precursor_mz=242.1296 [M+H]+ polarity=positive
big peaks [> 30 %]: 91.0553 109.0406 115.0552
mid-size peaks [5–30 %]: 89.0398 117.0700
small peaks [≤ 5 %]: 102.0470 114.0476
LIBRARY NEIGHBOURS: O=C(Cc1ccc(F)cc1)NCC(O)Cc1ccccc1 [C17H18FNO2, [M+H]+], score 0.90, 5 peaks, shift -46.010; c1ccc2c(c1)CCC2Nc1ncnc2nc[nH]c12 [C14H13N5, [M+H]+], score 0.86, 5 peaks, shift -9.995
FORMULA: C14H15N3O
PRECURSOR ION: C14H16N3O+
SMILES: Cc1cc(C(=O)NCC2Cc3ccccc32)[nH]n1
INSTRUMENT: Bruker timsTOF Pro 2
COLLISION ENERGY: 60 eV
CCS: 155.7
